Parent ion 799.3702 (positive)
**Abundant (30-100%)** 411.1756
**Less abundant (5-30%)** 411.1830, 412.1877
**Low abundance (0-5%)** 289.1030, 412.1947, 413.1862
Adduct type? [2M+Na]+
MONOISOTOPIC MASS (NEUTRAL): 388.1899
Elemental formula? C23H24N4O2
Parent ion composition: C46H48N8NaO4+
Instrument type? Bruker timsTOF Pro 2
Collision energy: 60 eV
